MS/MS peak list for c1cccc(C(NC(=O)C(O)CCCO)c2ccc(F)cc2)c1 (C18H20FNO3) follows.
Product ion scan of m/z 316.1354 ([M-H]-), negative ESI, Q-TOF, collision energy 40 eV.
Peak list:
102.033, 73
107.039, 6
200.014, 100
Collision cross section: 200.8
